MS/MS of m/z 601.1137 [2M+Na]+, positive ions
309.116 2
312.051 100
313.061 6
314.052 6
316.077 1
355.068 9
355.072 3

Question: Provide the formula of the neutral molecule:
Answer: C11H15NO6S
Question: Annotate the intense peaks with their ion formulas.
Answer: 312.051 C11H15NNaO6S+
Question: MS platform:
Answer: Bruker timsTOF Pro 2
Question: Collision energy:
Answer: 20 eV
Question: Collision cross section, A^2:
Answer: 230.0
